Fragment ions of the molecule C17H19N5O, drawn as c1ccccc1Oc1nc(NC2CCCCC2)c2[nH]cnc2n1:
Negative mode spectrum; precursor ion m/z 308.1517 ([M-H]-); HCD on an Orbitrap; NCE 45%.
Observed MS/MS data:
peaks:
  41.9983: 86
  108.0202: 64
  131.0236: 225
  133.0155: 96
  182.0595: 999
  225.0649: 107
  226.0730: 54
  308.1506: 234
